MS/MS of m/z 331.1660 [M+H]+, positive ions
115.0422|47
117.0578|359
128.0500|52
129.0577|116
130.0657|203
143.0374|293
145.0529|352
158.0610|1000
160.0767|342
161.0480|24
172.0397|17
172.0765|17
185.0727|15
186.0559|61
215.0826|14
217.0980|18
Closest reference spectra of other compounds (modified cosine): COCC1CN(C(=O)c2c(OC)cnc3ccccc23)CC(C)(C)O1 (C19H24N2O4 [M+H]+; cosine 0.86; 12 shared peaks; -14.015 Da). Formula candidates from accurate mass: C12H28Cl2N4O2 (-0.6 ppm), C18H22N2O4 (+2.3 ppm), C15H29ClF2OS (-2.6 ppm), C13H20F2N6O2 (-8.7 ppm); 48 CHNOPSFCl formulas within 10 ppm. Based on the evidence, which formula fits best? C18H22N2O4. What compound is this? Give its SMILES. C1CC(O)(CN(C)C(=O)c2c(OC)cnc3ccccc23)CCO1. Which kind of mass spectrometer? Bruker timsTOF Pro 2. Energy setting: 60 eV. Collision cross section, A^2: 179.8.
